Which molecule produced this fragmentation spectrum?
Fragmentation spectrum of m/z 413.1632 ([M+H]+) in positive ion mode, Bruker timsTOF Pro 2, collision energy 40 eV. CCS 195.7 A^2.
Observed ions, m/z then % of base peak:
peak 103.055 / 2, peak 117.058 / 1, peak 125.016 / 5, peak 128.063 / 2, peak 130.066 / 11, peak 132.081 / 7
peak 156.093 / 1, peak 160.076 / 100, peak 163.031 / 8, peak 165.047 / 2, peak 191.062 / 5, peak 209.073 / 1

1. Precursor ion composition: C23H26ClN2O3+
2. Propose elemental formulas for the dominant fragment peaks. 191.062 C12H12Cl+, 163.031 C10H8Cl+, 160.076 C10H10NO+, 132.081 C9H10N+, 130.066 C9H8N+
3. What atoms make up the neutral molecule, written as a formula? C23H25ClN2O3
4. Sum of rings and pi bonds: 12
5. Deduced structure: COc1cccc2[nH]cc(CC(=O)NCC3(c4ccc(Cl)cc4)CCOCC3)c12
6. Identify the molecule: N-{[4-(4-chlorophenyl)oxan-4-yl]methyl}-2-(4-methoxy-1H-indol-3-yl)acetamide
